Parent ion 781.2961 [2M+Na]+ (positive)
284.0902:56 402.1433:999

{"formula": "C21H21N3O4", "fragments": "402.1433 C21H21N3NaO4+", "smiles": "CCOc1ccccc1C(=O)N1CCOCC1c1nc(-c2ccccc2)no1", "instrument": "Bruker timsTOF Pro 2", "collision_energy": "40 eV", "ccs": "258.0"}
